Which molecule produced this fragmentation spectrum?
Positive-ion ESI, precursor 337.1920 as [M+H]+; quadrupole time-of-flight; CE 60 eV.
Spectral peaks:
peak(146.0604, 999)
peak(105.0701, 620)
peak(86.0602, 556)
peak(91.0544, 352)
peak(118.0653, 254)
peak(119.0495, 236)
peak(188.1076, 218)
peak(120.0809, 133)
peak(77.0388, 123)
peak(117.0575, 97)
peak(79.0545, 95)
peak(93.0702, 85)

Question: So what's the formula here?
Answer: C21H24N2O2
Question: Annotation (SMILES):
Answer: Cc1ccccc1CC(=O)NCCCC(=O)N1Cc2ccccc2C1
